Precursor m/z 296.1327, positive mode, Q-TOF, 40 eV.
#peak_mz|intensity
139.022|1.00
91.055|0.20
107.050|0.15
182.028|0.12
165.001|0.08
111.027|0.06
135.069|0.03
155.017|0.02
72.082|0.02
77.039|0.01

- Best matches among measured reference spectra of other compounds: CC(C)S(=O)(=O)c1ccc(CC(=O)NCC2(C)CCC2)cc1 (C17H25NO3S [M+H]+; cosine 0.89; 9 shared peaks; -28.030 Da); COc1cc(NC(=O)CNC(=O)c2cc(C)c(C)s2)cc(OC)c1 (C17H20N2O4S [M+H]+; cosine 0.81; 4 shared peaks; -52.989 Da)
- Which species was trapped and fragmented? [M+H]+
- Which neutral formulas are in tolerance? C13H15F2N5O (+3.2 ppm), C15H21NO3S (+4.1 ppm), C12H25NO3S2 (-7.3 ppm); 21 CHNOPSFCl formulas within 10 ppm
- Give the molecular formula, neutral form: C15H21NO3S
- Assign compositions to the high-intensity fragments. 182.028 C8H8NO2S+, 165.001 C8H5O2S+, 139.022 C7H7OS+, 111.027 C6H7S+, 91.055 C7H7+
- What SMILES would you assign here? C=CC(C)NC(=O)Cc1ccc(S(=O)(=O)C(C)C)cc1
